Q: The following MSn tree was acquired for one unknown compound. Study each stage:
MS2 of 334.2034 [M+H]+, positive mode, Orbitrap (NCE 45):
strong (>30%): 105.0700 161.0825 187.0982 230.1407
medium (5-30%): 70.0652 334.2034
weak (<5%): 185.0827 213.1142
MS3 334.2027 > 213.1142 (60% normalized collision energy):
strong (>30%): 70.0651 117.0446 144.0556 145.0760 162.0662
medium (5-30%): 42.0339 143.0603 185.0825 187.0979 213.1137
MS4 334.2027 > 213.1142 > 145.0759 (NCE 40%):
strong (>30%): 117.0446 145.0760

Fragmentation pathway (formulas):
C20H24N5+ -(C8H11N)-> C12H13N4+
FORMULA	C20H23N5
CLASS	Organoheterocyclic compounds > Diazinanes > Piperazines
SMILES	CC(Nc1nc(N2CCNCC2)nc2ccccc12)c1ccccc1
